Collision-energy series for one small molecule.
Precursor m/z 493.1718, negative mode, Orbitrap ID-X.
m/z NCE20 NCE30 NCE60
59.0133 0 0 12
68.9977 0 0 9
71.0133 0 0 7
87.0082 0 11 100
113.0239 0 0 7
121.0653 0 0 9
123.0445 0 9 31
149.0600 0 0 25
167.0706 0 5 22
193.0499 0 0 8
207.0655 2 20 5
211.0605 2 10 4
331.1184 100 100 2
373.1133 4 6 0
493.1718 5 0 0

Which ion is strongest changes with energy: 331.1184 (C18H19O6-) at the low end, 87.0082 (C3H3O3-) at the high end.
What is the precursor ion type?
[M-H]-
Assign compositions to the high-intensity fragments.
331.1184 C18H19O6-; 207.0655 C11H11O4-; 167.0706 C9H11O3-; 149.0600 C9H9O2-; 123.0445 C7H7O2-; 87.0082 C3H3O3-; 59.0133 C2H3O2-
Which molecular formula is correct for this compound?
C24H30O11
Suggested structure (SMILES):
C1=C(C(=O)OCCc2ccc(O)cc2)C2CC(=O)C(C)C2C(OC2OC(CO)C(O)C(O)C2O)O1
Proper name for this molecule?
Syringopicroside
